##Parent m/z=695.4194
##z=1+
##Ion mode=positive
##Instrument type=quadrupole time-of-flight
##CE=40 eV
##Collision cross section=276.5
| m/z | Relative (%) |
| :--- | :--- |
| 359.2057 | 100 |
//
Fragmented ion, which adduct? [2M+Na]+. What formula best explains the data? C17H28N4O3.
